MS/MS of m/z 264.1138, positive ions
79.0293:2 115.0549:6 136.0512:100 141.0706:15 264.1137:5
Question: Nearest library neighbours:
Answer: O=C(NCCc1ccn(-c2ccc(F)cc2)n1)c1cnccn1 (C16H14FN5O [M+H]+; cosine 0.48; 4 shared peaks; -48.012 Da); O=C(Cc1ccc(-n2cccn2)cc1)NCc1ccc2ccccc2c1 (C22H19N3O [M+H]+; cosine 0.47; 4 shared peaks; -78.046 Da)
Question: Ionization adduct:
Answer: [M+H]+
Question: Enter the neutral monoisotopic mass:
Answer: 263.1059
Question: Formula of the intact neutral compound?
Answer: C16H13N3O
Question: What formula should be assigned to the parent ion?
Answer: C16H14N3O+
Question: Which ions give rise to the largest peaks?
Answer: 141.0706 C11H9+, 136.0512 C6H6N3O+
Question: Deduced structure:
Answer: CNc1oc(Cc2cccc3ccccc23)nc1C#N
Question: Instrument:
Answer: Bruker timsTOF Pro 2
Question: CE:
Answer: stepped 20/40/60 eV
